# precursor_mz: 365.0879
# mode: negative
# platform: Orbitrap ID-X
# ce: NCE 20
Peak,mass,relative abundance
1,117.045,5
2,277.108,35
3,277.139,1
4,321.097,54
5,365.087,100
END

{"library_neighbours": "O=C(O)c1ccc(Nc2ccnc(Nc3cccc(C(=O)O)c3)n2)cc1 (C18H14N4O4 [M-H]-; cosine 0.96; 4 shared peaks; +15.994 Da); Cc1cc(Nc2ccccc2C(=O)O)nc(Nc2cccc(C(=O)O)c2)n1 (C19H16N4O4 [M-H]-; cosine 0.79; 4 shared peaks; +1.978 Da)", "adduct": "[M-H]-", "formula": "C18H14N4O5", "fragments": "321.097 C17H13N4O3-, 277.108 C16H13N4O-", "smiles": "O=C(O)c1cccc(Nc2nccc(Nc3ccc(O)c(C(=O)O)c3)n2)c1"}
